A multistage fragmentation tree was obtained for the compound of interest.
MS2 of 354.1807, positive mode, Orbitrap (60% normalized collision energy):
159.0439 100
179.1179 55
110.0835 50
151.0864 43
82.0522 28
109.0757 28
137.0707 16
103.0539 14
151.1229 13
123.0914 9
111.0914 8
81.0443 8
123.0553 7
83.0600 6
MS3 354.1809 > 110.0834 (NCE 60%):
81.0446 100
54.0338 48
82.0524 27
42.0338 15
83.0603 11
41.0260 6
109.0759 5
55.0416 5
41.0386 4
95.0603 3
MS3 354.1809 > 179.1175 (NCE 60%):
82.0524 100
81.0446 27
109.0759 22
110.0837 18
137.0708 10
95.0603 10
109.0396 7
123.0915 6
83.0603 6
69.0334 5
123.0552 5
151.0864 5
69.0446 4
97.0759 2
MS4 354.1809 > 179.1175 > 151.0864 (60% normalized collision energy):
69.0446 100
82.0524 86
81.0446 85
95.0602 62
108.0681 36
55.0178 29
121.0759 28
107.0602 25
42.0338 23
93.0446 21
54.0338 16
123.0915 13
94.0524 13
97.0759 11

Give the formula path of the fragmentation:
C20H24N3O3+ -(C14H14NO3)-> C6H10N2+
C20H24N3O3+ -(C10H9NO2)-> C10H15N2O+ -(C2H4)-> C8H11N2O+
Q: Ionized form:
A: [M+H]+
Q: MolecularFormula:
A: C20H23N3O3
Q: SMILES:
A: c12ccccc1oc(C(=O)NC1CCCOC1c1nccn1CC)c2C
